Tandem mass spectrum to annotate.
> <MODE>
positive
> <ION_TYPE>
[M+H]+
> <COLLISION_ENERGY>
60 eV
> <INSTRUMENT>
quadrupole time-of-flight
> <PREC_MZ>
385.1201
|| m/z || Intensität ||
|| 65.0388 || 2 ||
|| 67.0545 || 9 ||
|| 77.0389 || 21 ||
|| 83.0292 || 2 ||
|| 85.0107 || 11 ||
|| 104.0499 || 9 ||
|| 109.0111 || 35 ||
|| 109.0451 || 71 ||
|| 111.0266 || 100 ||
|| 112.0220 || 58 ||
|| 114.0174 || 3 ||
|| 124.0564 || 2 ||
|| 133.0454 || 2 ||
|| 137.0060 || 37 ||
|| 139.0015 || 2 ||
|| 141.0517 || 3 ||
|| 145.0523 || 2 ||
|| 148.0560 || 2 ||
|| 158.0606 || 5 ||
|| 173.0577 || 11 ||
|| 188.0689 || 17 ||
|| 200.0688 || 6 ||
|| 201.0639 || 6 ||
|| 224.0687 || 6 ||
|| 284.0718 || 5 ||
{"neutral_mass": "384.1119", "precursor_ion": "C18H20F3N2O2S+", "fragments": "188.0689 C9H9F3N+; 173.0577 C9H8F3+; 137.0060 C7H5OS+; 112.0220 C5H6NS+; 111.0266 C6H7S+; 109.0111 C6H5S+; 85.0107 C4H5S+; 77.0389 C6H5+", "diagnostic_ions": "77.0389 = phenyl", "formula": "C18H19F3N2O2S", "rdbe": "9", "groups": "amide; benzene ring; thiophene; trifluoromethyl", "name": "3-acetamido-3-(thiophen-2-yl)-N-[3-(3,3,3-trifluoropropyl)phenyl]propanamide", "smiles": "c1ccc(CCC(F)(F)F)cc1NC(=O)CC(NC(C)=O)c1cccs1"}
